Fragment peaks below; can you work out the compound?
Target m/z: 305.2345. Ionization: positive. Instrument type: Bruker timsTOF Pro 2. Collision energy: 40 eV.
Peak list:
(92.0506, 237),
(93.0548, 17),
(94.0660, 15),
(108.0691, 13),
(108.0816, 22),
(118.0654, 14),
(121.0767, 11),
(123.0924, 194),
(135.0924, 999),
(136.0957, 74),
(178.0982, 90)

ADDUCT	[M+H]+
NEUTRAL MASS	304.2263
FORMULA	C17H28N4O
RDBE	6
SMILES	CC(C)N(CC1CCC1)C(=O)NCc1cccnc1N(C)C
NAME	3-(cyclobutylmethyl)-1-{[2-(dimethylamino)pyridin-3-yl]methyl}-3-(propan-2-yl)urea
